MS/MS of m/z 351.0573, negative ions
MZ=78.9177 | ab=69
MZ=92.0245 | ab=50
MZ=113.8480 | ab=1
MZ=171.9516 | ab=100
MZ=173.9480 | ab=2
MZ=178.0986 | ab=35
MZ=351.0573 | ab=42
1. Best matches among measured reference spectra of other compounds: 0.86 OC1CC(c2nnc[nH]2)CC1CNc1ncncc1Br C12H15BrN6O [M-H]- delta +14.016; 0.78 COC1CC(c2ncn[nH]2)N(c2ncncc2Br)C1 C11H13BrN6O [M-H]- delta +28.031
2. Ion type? [M-H]-
3. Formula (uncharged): C13H17BrN6O
4. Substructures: methoxy; piperidine; pyrimidine; aryl bromide
5. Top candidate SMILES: COCc1n[nH]c(C2CCCCN2c2ncncc2Br)n1
6. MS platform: Bruker timsTOF Pro 2
7. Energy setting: 20/40/60 eV combined
8. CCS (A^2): 184.3
